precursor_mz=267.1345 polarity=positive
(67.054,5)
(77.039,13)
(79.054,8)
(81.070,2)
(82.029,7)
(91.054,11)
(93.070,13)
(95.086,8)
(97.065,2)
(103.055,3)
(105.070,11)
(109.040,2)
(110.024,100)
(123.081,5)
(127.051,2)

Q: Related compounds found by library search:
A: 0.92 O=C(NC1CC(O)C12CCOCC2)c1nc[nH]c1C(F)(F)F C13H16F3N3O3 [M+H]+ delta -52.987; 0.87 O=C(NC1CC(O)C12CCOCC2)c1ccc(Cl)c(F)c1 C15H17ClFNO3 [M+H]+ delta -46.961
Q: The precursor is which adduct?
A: [M+H]+
Q: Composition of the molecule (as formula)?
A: C13H18N2O4
Q: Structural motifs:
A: amide, alcohol
Q: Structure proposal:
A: Cc1nc(C(=O)NC2CC(O)C23CCOCC3)co1
Q: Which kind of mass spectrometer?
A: Bruker timsTOF Pro 2
Q: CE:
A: 40 eV
Q: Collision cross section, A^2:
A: 157.2
